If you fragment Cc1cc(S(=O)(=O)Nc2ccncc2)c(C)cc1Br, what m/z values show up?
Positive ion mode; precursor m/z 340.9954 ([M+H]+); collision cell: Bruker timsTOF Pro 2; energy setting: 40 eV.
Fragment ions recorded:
S > 30 %: m/z 94.0530 [C5H6N2+]
M 5–30 %: m/z 67.0418 93.0449 [C5H5N2+] 103.0541 [C8H7+] 104.0625 [C8H8+] 157.0076 [C5H5N2O2S+] 182.9809 [C8H8Br+]
Ion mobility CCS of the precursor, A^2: 171.7
